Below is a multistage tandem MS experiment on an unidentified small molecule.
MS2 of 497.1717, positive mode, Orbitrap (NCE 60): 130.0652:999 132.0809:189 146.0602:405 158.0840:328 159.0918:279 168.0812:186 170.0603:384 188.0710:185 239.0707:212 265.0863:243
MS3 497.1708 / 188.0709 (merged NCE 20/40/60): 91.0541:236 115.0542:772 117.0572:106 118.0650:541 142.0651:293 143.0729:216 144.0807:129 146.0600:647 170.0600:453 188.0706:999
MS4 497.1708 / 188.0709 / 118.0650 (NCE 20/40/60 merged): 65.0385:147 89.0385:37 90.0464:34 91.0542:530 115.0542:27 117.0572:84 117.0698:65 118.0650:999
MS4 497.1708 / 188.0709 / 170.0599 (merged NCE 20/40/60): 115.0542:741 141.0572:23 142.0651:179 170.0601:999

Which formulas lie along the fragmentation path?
C29H25N2O6+, minus C18H15NO4 gives C11H10NO2+, minus C3H2O2 gives C8H8N+
C29H25N2O6+, minus C18H15NO4 gives C11H10NO2+, minus H2O gives C11H8NO+
- Anyone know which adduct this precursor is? [M+H]+
- Molecular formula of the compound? C29H24N2O6
- Can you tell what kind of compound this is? Phenylpropanoids and polyketides > Neoflavonoids
- Identity: EiM07-19711
- Molecular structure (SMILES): CC(Oc1ccc2c(-c3ccccc3)cc(=O)oc2c1)C(=O)NC(Cc1c[nH]c2ccccc12)C(=O)O
